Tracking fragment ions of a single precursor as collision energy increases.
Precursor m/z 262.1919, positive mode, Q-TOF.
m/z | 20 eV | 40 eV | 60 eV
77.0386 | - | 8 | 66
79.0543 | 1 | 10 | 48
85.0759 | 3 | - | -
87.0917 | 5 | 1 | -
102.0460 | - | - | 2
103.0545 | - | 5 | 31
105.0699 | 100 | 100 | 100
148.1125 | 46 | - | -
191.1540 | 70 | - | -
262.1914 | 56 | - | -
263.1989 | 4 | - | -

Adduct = [M+H]+
Fragments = 191.1540 C12H19N2+, 148.1125 C10H14N+, 105.0699 C8H9+, 103.0545 C8H7+, 79.0543 C6H7+, 77.0386 C6H5+
Formula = C15H23N3O
Smiles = Cc1ccccc1CN1CCN(C(=O)C(C)N)CC1
